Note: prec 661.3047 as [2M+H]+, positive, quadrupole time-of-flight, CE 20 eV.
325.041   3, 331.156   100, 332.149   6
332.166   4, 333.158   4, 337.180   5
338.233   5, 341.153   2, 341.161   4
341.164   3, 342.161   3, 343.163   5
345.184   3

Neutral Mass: 330.1492
Formula: C17H19FN4O2
Rdbe: 10
